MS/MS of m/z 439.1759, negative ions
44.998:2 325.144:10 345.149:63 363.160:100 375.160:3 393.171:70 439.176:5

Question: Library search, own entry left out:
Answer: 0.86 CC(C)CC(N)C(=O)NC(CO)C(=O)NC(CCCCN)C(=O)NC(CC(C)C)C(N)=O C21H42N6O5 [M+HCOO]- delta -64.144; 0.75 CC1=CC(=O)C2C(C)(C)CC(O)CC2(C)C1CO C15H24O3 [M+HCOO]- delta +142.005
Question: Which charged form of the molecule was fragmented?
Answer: [M+HCOO]-
Question: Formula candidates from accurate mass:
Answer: C11H29Cl2FN8O2 (+0.6 ppm), C16H31Cl2F3N2O (+2.9 ppm), C21H27FO6 (-3.7 ppm), C17H24ClFN8 (-5.0 ppm); 51 CHNOPSFCl formulas within 5 ppm
Question: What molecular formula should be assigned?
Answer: C21H27FO6
Question: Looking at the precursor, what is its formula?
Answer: C22H28FO8-
Question: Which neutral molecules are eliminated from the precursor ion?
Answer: CH2O2 (formic acid from the adduct) to 393.171
Question: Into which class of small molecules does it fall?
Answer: Steroids and steroid derivatives / Hydroxysteroids
Question: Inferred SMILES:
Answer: CC12C=CC(=O)C=C1CCC1C3CC(O)C(O)(C(=O)CO)C3(C)CC(O)C12F
Question: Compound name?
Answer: triamcinolone
Question: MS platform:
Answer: Orbitrap ID-X
Question: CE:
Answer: NCE 15
